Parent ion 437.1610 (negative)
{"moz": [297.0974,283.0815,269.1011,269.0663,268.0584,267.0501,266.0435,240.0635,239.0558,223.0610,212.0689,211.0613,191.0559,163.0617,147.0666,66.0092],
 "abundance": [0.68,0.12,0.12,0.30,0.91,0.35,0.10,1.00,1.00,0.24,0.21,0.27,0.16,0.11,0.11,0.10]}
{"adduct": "[M-H]-", "candidate_formulas": "C13H26F4N6O4S (+2.4 ppm), C23H23FN4O4 (-4.7 ppm), C13H27ClF4N8S (-4.9 ppm); 111 CHNOPSFCl formulas within 5 ppm", "formula": "C23H23FN4O4", "fragments": "297.0974 C15H13N4O3-, 269.0663 C13H9N4O3-, 211.0613 C11H7N4O-", "smiles": "C(Oc1ccc(C2C(C(=O)OC)=C(C)Nc3ncnn32)cc1OCC)c1ccccc1F", "instrument": "Orbitrap ID-X", "collision_energy": "NCE 60"}
